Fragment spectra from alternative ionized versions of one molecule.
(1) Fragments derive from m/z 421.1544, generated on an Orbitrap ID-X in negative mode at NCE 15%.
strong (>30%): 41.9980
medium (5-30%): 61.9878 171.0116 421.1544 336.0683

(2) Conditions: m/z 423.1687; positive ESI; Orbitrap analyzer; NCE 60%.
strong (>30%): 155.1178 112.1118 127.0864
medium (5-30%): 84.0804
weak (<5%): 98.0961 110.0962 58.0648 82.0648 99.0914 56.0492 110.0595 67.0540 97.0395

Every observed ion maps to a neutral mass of 422.1617 from 421.1544 as [M-H]-, 422.1614 from 423.1687 as [M+H]+.
Question: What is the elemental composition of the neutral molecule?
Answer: C19H26N4O5S
Question: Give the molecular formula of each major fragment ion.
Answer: from the [M-H]- precursor, 171.0116 C7H7O3S-; 41.9980 CNO-
Question: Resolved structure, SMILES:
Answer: CCN1CCCC1CNC(=O)c1nc(CCS(=O)(=O)c2ccc(OC)cc2)no1
Question: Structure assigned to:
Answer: N-[(1-ETHYLPYRROLIDIN-2-YL)METHYL]-3-[2-(4-METHOXYBENZENESULFONYL)ETHYL]-1,2,4-OXADIAZOLE-5-CARBOXAMIDE
